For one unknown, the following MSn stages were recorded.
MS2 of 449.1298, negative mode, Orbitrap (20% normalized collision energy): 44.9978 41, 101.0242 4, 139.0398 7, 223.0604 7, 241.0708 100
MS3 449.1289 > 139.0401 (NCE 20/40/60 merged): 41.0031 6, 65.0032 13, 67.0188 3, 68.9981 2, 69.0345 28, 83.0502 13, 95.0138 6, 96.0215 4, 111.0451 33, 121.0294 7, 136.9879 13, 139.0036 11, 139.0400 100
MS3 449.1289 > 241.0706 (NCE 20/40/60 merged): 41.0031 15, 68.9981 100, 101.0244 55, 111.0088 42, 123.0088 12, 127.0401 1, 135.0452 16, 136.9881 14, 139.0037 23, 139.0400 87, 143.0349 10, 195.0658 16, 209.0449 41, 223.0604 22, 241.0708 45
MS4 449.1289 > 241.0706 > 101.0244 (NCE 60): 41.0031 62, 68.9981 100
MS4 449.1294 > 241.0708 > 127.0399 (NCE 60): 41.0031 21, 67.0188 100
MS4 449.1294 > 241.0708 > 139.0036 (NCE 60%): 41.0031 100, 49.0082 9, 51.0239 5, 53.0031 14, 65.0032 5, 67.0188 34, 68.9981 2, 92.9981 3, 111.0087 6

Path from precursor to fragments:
C18H25O13- -(C11H18O10)-> C7H7O3-
C18H25O13- -(C7H12O7)-> C11H13O6- -(C7H8O3)-> C4H5O3-
C18H25O13- -(C7H12O7)-> C11H13O6- -(C5H6O3)-> C6H7O3-
C18H25O13- -(C7H12O7)-> C11H13O6- -(C5H10O2)-> C6H3O4-
Which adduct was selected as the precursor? [M+HCOO]-. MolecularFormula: C17H24O11. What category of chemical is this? Terpene glycosides. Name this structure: Hastatoside. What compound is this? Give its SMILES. COC(=O)C1=COC(OC2OC(CO)C(O)C(O)C2O)C2C(C)CC(=O)C12O.
